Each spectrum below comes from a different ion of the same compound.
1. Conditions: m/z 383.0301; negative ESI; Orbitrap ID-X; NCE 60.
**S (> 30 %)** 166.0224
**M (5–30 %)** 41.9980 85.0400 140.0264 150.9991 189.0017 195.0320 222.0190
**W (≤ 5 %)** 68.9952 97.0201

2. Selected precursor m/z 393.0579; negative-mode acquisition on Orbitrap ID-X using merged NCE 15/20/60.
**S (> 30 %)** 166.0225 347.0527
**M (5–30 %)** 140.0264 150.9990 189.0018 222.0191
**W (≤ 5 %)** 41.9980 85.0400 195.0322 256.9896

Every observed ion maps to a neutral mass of 348.0607 from 383.0301 as [M+Cl]-, 348.0597 from 393.0579 as [M+HCOO]-.
Which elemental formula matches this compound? C13H12ClF3N4O2. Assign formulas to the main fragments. from the [M+Cl]- precursor, 140.0264 C5H3FN3O-; 68.9952 CF3-; 41.9980 CNO-. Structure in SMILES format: Cc1ccc(NC(=O)Cn2nc(C(F)(F)F)n(C)c2=O)cc1Cl.
